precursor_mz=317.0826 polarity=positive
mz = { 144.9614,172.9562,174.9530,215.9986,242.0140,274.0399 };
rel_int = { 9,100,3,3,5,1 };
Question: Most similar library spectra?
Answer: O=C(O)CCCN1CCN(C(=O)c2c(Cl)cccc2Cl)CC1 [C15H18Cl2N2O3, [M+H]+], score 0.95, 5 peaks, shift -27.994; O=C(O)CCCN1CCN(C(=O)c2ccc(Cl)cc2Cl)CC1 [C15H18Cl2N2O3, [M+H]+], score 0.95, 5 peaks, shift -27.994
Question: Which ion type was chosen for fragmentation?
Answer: [M+H]+
Question: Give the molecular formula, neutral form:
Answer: C14H18Cl2N2O2
Question: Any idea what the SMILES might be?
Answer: CC(O)CN1CCN(C(=O)c2ccc(Cl)cc2Cl)CC1
Question: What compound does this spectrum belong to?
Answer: 1-[4-(2,4-dichlorobenzoyl)piperazin-1-yl]propan-2-ol
Question: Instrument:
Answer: Bruker timsTOF Pro 2
Question: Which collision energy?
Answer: 40 eV
Question: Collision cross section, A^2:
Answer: 173.5
